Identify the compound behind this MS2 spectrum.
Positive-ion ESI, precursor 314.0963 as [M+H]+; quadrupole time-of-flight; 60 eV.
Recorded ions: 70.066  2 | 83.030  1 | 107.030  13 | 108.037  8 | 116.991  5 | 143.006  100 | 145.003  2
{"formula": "C15H17ClFNO3", "smiles": "CC(CN(C(=O)Cc1c(F)cccc1Cl)C1CC1)C(=O)O"}
